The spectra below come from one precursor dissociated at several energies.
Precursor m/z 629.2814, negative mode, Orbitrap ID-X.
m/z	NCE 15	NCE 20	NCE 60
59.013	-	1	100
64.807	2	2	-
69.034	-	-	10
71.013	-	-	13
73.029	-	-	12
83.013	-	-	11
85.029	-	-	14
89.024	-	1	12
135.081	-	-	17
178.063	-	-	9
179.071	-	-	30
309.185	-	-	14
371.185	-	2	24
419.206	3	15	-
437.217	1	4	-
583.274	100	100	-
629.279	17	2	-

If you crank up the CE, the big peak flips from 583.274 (C29H43O12-) to 59.013 (C2H3O2-).
{"adduct": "[M+HCOO]-", "fragments": "583.274 C29H43O12-; 419.206 C23H31O7-; 371.185 C22H27O5-; 179.071 C10H11O3-; 135.081 C9H11O-; 89.024 C3H5O3-; 85.029 C4H5O2-; 83.013 C4H3O2-", "formula": "C29H44O12", "class": "Lipids and lipid-like molecules > Steroids and steroid derivatives > Steroid lactones", "np_class": "Terpenoids > Steroids", "name": "ouabain", "smiles": "CC1OC(OC2CC(O)C3(CO)C4C(O)CC5(C)C(C6=CC(=O)OC6)CCC5(O)C4CCC3(O)C2)C(O)C(O)C1O"}
